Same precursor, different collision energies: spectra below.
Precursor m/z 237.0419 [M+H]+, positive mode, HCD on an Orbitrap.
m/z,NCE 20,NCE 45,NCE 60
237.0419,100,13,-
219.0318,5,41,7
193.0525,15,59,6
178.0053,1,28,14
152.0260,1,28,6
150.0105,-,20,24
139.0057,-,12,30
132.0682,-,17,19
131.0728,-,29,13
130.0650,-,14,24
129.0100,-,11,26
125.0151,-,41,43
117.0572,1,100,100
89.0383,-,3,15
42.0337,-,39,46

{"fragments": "219.0318 C11H8ClN2O+; 193.0525 C10H10ClN2+; 125.0151 C7H6Cl+", "formula": "C11H9ClN2O2", "smiles": "Cc1nn(-c2ccc(Cl)cc2)cc1C(=O)O"}
